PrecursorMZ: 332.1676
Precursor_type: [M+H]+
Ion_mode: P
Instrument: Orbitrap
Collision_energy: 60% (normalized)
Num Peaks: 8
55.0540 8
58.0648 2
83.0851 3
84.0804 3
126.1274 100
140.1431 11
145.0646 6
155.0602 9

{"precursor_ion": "C19H26NO2S+", "fragments": "140.1431 C9H18N+, 126.1274 C8H16N+, 55.0540 C4H7+", "formula": "C19H25NO2S", "groups": "tertiary amine; benzene ring; piperidine", "smiles": "C(C)(CS(=O)(=O)c1ccc2ccccc2c1)N1CCCC(C)C1", "name": "2-(3-methyl-1-piperidinyl)propyl 2-naphthyl sulfone"}
